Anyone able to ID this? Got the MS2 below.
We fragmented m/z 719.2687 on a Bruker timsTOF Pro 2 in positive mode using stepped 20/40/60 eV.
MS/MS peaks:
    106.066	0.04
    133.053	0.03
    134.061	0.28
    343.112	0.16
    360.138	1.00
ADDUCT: [2M+H]+
FORMULA: C18H21N3O3S
SMILES: S(=O)(=O)(c1ccccc1)N1CCC(NCc2ccc(C(N)=O)cc2)C1
